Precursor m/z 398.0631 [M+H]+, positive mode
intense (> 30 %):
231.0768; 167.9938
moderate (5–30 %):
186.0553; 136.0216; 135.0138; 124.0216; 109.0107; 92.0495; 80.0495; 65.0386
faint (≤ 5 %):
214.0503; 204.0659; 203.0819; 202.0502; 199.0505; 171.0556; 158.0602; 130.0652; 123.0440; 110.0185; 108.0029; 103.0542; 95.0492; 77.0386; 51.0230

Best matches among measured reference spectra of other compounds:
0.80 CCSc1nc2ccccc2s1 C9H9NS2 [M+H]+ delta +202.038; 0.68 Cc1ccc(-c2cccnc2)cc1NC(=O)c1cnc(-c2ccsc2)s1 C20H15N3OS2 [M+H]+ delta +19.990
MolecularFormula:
C19H15N3O3S2
Which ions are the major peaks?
231.0768 C12H11N2O3+, 186.0553 C11H8NO2+, 167.9938 C7H6NS2+, 136.0216 C7H6NS+, 135.0138 C7H5NS+
Double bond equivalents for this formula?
14
What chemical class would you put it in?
Hydroxycinnamic acids and derivatives
Compound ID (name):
Tyrphostin AG 825
Structural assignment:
COc1cc(C=C(C#N)C(N)=O)cc(CSc2nc3ccccc3s2)c1O
Instrument:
Orbitrap ID-X, MSn scans merged into one pseudo-MS2
Energy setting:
NCE 20/30/40/60 merged
